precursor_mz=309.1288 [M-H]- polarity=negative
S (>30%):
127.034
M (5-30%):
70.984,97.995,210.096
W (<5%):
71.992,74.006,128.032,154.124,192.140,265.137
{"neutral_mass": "310.1351", "formula": "C15H22N2O3S", "fragments": "265.137 C14H21N2OS-, 154.124 C9H16NO-, 127.034 C5H7N2S-", "smiles": "Cc1sc(CNC(=O)CC2CCCC(C)C2)nc1C(=O)O", "instrument": "Bruker timsTOF Pro 2", "collision_energy": "40 eV", "ccs": "177.4"}
